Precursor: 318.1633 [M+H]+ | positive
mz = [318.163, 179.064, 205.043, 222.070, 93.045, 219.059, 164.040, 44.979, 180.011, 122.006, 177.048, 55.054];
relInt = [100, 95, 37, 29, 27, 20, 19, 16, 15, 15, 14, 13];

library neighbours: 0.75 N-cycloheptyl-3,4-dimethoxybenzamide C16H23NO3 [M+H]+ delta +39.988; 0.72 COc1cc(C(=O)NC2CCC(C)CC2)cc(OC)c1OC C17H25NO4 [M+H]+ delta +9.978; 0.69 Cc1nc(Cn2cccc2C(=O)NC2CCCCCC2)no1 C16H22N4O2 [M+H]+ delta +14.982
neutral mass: 317.1562
formula: C17H23N3OS
groups: amide; thiazole
smiles: CCc1nc(-n2cccc2)sc1C(=O)NC1CCC(C)CC1
name: 4-ETHYL-N-(4-METHYLCYCLOHEXYL)-2-(1H-PYRROL-1-YL)-1,3-THIAZOLE-5-CARBOXAMIDE
instrument: Orbitrap ID-X, MSn scans merged into one pseudo-MS2
collision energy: merged NCE 20/30/40/45/60
